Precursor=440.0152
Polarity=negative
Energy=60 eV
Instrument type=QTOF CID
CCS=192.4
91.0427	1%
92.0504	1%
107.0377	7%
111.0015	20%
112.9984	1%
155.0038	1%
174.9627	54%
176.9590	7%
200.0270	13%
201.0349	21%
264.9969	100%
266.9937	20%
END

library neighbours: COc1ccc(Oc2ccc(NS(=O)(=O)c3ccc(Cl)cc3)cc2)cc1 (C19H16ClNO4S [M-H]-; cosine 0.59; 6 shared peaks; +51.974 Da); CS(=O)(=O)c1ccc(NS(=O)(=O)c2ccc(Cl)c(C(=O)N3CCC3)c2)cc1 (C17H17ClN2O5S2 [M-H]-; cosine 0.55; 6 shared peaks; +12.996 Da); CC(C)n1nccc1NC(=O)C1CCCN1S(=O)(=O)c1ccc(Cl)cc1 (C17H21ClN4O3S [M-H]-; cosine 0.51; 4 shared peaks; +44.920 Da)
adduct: [M-H]-
formula: C17H16ClN3O5S2
fragments: 174.9627 C6H4ClO2S-
smiles: Cc1noc(NS(=O)(=O)c2ccc(NS(=O)(=O)c3ccc(Cl)cc3)cc2)c1C
